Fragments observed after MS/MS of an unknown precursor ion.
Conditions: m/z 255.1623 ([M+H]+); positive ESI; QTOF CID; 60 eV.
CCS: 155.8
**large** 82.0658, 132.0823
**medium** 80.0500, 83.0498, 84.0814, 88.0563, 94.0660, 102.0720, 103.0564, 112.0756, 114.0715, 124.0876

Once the [M+H]+ adduct is accounted for, M = 255.1623 - 1.0073 = 254.1550 Da.
9 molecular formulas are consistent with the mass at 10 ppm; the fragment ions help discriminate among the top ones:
C9H20F2N4O2 -1.6 ppm, 66%
C12H19FN4O +2.9 ppm, 96%
C10H24FN2O2P -3.6 ppm, 66%
Taking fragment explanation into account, C12H19FN4O ranks highest (+2.9 ppm; RDBE 5).
With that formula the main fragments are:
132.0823 C6H11FNO+, loss of C6H9N3
114.0715 C6H9FN+, loss of C6H11N3O
103.0564 C5H8FO+, loss of C7H12N4
102.0720 C5H9FN+, loss of C7H11N3O
88.0563 C4H7FN+, loss of C8H13N3O
84.0814 C5H10N+, loss of C7H10FN3O
83.0498 C5H7O+, loss of C7H13FN4
82.0658 C5H8N+, loss of C7H12FN3O
80.0500 C5H6N+, loss of C7H14FN3O
Answer: C12H19FN4O, n1(C2CC2)c(C)nnc1CN1CC(F)CC1CO
